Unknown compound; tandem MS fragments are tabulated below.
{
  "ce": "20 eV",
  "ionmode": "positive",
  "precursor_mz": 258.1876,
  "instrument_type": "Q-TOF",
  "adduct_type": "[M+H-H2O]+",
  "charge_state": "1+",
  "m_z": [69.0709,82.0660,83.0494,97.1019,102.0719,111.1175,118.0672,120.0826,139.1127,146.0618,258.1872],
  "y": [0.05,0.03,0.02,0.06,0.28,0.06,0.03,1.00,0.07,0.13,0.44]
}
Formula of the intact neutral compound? C14H26FNO3
Elucidated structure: CCCC(O)(CCC)CC(=O)N1CC(F)CC1CO
